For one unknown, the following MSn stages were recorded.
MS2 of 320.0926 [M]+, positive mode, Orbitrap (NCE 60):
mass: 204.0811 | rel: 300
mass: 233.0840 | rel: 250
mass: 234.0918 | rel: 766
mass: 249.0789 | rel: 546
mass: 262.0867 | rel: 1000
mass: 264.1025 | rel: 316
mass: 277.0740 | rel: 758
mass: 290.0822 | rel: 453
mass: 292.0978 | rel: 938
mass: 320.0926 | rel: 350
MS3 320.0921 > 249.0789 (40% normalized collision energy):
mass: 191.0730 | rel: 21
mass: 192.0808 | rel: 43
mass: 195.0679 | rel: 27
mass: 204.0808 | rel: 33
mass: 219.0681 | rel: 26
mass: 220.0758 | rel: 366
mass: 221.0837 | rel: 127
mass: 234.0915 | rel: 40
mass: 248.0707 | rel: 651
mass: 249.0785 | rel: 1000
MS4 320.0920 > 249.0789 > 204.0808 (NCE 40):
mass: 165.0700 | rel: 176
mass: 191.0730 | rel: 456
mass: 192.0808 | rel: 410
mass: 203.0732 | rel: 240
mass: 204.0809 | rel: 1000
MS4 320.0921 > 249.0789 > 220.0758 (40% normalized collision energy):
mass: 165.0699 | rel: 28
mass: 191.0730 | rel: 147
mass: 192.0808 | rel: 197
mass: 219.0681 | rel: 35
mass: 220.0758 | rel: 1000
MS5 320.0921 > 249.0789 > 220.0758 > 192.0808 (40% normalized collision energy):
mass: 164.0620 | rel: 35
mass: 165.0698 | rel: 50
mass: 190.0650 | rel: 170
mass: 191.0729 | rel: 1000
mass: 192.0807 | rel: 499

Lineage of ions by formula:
C19H14NO4+ -(C3H3O2)-> C16H11NO2+ -(CHO2)-> C15H10N+
C19H14NO4+ -(C3H3O2)-> C16H11NO2+ -(CHO)-> C15H10NO+ -(CO)-> C14H10N+
FORMULA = C19H14NO4+
CLASS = Alkaloids and derivatives > Protoberberine alkaloids and derivatives
SMILES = c1c2c(cc3c1OCO3)-c1cc3ccc4c(c3c[n+]1CC2)OCO4
NAME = Coptisine
MAIN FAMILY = Papaveraceae
